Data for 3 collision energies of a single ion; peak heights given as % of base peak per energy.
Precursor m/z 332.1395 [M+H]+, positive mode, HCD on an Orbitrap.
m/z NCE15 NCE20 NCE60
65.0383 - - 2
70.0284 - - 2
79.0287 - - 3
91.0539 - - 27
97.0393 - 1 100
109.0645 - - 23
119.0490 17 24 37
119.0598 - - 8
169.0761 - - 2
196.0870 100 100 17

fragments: 196.0870 C12H10N3+; 119.0490 C8H7O+; 91.0539 C7H7+
formula: C20H17N3O2
smiles: O=C(c1cccc(C)c1)N(C(=O)c1cccc(C)c1)c1ncccn1
